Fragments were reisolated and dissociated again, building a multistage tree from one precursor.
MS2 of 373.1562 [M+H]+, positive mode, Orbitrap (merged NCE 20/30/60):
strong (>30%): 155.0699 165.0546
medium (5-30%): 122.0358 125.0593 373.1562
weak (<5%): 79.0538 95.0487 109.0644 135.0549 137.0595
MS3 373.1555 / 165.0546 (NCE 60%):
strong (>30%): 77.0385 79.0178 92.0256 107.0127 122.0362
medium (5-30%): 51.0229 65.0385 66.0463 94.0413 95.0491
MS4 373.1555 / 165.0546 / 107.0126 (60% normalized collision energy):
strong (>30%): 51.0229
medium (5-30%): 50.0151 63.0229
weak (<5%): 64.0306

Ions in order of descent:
C20H22FN2O4+, minus C11H13FN2O gives C9H9O3+, minus C3H6O gives C6H3O2+
1. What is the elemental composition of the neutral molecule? C20H21FN2O4
2. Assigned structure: COc1cc(OC)cc(C(=O)NCC2CC(=O)N(c3ccc(F)cc3)C2)c1
